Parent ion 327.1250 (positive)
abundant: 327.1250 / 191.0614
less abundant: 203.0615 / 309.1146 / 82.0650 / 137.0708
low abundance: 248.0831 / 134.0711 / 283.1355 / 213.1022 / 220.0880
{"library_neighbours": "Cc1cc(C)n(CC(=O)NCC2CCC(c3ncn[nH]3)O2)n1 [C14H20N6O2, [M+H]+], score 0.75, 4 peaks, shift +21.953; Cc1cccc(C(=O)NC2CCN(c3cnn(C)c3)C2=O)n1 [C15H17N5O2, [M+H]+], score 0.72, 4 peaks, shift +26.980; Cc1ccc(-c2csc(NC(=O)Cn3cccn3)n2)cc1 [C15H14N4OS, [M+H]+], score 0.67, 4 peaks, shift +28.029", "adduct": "[M+H]+", "candidate_formulas": "C10H23N4O4PS (-0.1 ppm), C17H15FN4O2 (-0.6 ppm), C10H15FN10S (-2.7 ppm), C20H22S2 (+4.4 ppm); 30 CHNOPSFCl formulas within 5 ppm", "formula": "C17H15FN4O2", "precursor_ion": "C17H16FN4O2+", "smiles": "O=C(Cn1cccc1)N1CCc2nc3ccc(F)cn3c(=O)c2C1", "instrument": "Orbitrap ID-X", "collision_energy": "NCE 20"}
